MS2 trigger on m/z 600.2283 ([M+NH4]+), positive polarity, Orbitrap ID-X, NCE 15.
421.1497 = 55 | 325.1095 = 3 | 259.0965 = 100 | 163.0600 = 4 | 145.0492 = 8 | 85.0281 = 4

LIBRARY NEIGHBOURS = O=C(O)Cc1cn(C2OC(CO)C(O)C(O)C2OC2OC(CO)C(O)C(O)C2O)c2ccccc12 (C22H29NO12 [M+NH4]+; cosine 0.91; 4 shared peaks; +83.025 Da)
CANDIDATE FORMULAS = C21H41ClFN2O9PS (+0.3 ppm), C26H35ClF4N2O4S (+0.4 ppm), C27H34O14 (-0.7 ppm), C23H32FN8O5PS (+1.2 ppm), C38H25F3N2O (+4.4 ppm); 354 CHNOPSFCl formulas within 5 ppm
FORMULA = C27H34O14
CLASS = Phenylpropanoids and polyketides > Stilbenes
NP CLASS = Shikimates and Phenylpropanoids; Stilbenoids
GROUPS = phenol; alcohol; methoxy; glycoside; benzene ring
NAME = Gnetifolin K
SMILES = O1C(CO)C(O)C(O)C(O)C1Oc1cc(O)cc(C=Cc2ccc(OC3OC(CO)C(O)C(O)C3O)c(OC)c2)c1
